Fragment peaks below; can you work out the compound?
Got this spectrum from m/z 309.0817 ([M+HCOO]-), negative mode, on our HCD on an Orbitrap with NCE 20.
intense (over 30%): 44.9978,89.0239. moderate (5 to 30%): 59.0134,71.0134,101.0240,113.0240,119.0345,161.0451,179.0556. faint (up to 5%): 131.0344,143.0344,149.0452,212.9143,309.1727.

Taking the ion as [M+HCOO]-, the neutral mass is 309.0817 - 44.9982 = 264.0835 Da.
The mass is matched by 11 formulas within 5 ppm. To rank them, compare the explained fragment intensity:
C9H11F3N4O2 +0.3 ppm, 99%
C11H17FO4S +1.3 ppm, 99%
C10H16O8 -3.9 ppm, 99%
C6H12F4N4O3 -4.0 ppm, 94%
Coverage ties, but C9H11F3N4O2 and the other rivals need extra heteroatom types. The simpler C10H16O8 is right (-3.9 ppm; RDBE 3).
Interpretation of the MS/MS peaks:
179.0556 C6H11O6-, loss of C5H6O4
161.0451 C6H9O5-, loss of C5H8O5
119.0345 C4H7O4-, loss of C7H10O6
113.0240 C5H5O3-, loss of C6H12O7; hexuronic-acid or hexose ring fragment
101.0240 C4H5O3-, loss of C7H12O7
89.0239 C3H5O3-, loss of C8H12O7
71.0134 C3H3O2-, loss of C8H14O8
59.0134 C2H3O2-, loss of C9H14O8; acetate or sugar cross-ring ion
44.9978 CHO2-, loss of C10H16O8
Substructure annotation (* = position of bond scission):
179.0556 *OC1OC(CO)C(O)C(O)C1O
161.0451 *C1OC(CO)C(O)C(O)C1O
119.0345 *OC(CO)C(O)C(*)O
113.0240 *C(*)OC1COC(=O)C1
The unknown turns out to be Kinsenoside; its formula is C10H16O8 and its SMILES is O(C1COC(=O)C1)C1OC(CO)C(O)C(O)C1O.
